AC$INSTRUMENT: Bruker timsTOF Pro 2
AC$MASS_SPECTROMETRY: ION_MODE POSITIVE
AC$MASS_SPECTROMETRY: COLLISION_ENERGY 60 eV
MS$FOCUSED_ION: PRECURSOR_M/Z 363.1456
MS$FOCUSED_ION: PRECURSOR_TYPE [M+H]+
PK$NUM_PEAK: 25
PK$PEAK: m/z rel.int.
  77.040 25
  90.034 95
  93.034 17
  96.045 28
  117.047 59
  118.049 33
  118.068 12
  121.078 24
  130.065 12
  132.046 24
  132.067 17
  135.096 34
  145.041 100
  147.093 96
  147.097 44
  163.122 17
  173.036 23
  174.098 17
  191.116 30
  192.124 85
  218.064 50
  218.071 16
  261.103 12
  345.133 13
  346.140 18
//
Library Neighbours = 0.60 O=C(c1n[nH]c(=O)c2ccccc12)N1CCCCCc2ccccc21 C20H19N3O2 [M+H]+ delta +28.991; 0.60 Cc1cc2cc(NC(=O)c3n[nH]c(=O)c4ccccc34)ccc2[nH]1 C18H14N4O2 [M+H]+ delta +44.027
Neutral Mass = 362.1379
Formula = C20H18N4O3
Fragments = 147.093 C9H11N2+; 145.041 C8H5N2O+; 117.047 C7H5N2+; 96.045 C5H6NO+; 90.034 C6H4N+
Diagnostic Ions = 77.040 = phenyl
Smiles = c1c(NC(=O)c2n[nH]c3ccccc3c2=O)cccc1N1CCCCC1=O
